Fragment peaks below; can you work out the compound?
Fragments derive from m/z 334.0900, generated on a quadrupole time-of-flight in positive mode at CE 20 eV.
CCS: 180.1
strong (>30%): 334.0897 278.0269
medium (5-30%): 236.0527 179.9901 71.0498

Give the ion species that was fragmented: [M+H]+
Neutral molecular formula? C12H19N3O4S2
Assigned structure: CC(C)(C)NS(=O)(=O)c1cnc(NC(=O)C2CCCO2)s1
